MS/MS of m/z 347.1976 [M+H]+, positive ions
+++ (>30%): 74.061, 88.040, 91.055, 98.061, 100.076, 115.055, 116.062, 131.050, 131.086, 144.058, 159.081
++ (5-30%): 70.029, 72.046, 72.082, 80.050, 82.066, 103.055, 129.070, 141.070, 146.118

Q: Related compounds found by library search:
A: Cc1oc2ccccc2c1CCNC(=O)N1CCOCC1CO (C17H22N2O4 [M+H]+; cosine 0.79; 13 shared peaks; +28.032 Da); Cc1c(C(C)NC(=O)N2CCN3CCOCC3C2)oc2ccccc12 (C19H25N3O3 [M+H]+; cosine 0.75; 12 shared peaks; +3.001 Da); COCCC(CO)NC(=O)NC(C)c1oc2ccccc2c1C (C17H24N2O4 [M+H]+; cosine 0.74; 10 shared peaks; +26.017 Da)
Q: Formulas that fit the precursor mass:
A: C18H31ClO4 (-2.2 ppm), C19H26N2O4 (+3.1 ppm), C13H27N6O3P (+6.1 ppm), C10H25F3N8S (+8.2 ppm), C15H28FN4O2P (-8.9 ppm); 38 CHNOPSFCl formulas within 10 ppm
Q: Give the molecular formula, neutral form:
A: C19H26N2O4
Q: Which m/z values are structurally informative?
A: 100.076 = methylene-morpholinium
Q: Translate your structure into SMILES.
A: CCOCC1CN(C(=O)NCCc2c(C)oc3ccccc23)CCO1
Q: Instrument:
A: Bruker timsTOF Pro 2
Q: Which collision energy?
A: 60 eV
Q: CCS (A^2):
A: 176.0
